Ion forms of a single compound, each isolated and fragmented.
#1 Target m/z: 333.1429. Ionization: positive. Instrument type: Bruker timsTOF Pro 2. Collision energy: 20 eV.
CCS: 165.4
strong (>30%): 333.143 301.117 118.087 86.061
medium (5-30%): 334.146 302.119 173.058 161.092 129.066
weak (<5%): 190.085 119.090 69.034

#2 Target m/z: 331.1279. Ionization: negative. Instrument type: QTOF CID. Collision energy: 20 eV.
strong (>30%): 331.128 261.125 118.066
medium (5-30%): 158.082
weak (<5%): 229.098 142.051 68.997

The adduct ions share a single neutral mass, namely 332.1356 from 333.1429 as [M+H]+; 332.1352 from 331.1279 as [M-H]-.
formula: C15H19F3N2O3
fragments: from the [M-H]- precursor, 261.125 C14H17N2O3-, 118.066 C8H8N-
smiles: COC1COCC1NC(=O)NC(C)(c1ccccc1)C(F)(F)F
